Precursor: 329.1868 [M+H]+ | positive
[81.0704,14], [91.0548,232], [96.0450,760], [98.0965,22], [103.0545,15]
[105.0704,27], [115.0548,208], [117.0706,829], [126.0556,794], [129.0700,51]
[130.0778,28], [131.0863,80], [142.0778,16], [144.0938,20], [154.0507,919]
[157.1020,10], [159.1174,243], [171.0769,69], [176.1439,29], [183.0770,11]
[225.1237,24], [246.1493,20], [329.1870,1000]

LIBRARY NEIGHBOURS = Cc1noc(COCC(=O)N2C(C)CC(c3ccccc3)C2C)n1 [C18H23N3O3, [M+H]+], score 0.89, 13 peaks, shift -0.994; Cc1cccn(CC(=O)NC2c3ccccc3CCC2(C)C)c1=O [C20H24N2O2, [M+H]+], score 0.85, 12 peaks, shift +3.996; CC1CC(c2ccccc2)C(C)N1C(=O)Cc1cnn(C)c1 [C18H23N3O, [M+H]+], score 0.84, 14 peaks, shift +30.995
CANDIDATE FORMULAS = C16H31ClF2S (-2.4 ppm), C19H24N2O3 (+2.5 ppm), C17H21FN6 (-5.0 ppm), C16H28N2O3S (-7.7 ppm), C9H28N8OS2 (-9.8 ppm); 39 CHNOPSFCl formulas within 10 ppm
FORMULA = C19H24N2O3
FRAGMENTS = 159.1174 C12H15+, 154.0507 C7H8NO3+, 126.0556 C6H8NO2+, 117.0706 C9H9+, 96.0450 C5H6NO+
DIAGNOSTIC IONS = 91.0548 = benzyl/tropylium
SMILES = Cc1cc(COCC(=O)N2CC(C)(C)CC2c2ccccc2)no1
INSTRUMENT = Bruker timsTOF Pro 2
COLLISION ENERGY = 20/40/60 eV combined
CCS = 179.9
